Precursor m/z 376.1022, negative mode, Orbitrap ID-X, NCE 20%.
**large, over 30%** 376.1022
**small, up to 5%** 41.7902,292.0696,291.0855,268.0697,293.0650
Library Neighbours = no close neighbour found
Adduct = [M-H]-
Candidate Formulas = C15H25ClN3O2PS (+0.3 ppm), C17H14F3N5O2 (-1.3 ppm), C11H24NO11P (+2.1 ppm); 60 CHNOPSFCl formulas within 5 ppm
Formula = C17H14F3N5O2
Groups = amide, benzene ring, pyrazole, pyrimidine, trifluoromethyl
Smiles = Cc1cc(=O)nc(-n2nc(C)cc2NC(=O)c2cccc(C(F)(F)F)c2)[nH]1
